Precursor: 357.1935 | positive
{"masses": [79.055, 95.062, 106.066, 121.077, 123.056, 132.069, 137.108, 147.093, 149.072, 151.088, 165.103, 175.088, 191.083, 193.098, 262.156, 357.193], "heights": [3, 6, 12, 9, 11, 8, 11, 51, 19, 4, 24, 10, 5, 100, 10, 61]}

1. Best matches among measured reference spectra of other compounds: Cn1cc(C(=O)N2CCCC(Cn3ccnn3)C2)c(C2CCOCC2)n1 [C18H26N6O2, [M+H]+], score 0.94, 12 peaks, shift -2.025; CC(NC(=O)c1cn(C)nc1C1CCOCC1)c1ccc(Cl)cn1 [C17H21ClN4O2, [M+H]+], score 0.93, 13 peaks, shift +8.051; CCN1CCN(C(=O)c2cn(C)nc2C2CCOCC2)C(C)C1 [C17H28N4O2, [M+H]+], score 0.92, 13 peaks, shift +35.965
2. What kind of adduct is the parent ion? [M+H]+
3. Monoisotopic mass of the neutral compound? 356.1848
4. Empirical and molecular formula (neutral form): C19H24N4O3
5. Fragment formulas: 262.156 C14H20N3O2+, 193.098 C10H13N2O2+, 165.103 C9H13N2O+, 149.072 C8H9N2O+, 147.093 C9H11N2+, 137.108 C8H13N2+, 123.056 C6H7N2O+, 106.066 C7H8N+
6. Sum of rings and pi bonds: 10
7. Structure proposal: Cn1cc(C(=O)N2CCC(Oc3ccccn3)C2)c(C2CCOCC2)n1
8. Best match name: 2-({1-[1-methyl-3-(oxan-4-yl)-1H-pyrazole-4-carbonyl]pyrrolidin-3-yl}oxy)pyridine
9. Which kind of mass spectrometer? Bruker timsTOF Pro 2
10. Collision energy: stepped 20/40/60 eV
